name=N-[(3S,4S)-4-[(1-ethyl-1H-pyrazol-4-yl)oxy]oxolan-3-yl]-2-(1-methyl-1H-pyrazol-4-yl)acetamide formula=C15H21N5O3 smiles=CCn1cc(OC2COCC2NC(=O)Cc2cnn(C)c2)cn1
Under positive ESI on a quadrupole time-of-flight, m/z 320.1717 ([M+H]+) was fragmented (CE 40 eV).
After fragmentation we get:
strong (>30%): 95.0608 [C5H7N2+] 113.0716 [C5H9N2O+]
medium (5-30%): 123.0562 [C6H7N2O+] 125.0720 [C6H9N2O+] 181.0984 [C9H13N2O2+] 192.1149 [C10H14N3O+] 198.1245 [C9H16N3O2+]
Ion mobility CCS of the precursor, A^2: 169.1
